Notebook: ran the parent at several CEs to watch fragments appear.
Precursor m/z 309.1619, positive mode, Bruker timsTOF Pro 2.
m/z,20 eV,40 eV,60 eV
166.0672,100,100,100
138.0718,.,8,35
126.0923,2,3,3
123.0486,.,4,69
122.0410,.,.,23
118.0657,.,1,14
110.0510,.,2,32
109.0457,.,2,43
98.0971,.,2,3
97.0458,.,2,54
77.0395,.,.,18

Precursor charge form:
[M+H]+
Identify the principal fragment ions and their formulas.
166.0672 C9H9FNO+, 138.0718 C8H9FN+, 123.0486 C7H6FN+, 122.0410 C7H5FN+, 118.0657 C8H8N+, 109.0457 C7H6F+, 97.0458 C6H6F+
Which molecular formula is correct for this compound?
C16H21FN2O3
What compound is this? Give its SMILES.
CCN1CC(COC(=O)c2ccc(N(C)C)cc2F)CC1=O
